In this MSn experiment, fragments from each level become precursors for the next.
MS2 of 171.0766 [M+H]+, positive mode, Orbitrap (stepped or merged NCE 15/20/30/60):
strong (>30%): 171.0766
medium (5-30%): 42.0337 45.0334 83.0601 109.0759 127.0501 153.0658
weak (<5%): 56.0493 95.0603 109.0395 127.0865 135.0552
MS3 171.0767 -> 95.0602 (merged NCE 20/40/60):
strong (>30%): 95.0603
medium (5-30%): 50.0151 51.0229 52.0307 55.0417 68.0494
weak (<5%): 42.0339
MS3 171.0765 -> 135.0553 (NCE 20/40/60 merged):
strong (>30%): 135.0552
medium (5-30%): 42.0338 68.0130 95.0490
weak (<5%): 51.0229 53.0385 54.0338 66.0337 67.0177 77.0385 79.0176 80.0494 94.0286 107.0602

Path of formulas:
C7H11N2O3+ -(C2H4O3)-> C5H7N2+
C7H11N2O3+ -(H4O2)-> C7H7N2O+
Question: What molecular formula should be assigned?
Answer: C7H10N2O3
Question: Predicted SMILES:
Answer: Cc1nn(CCO)cc1C(=O)O
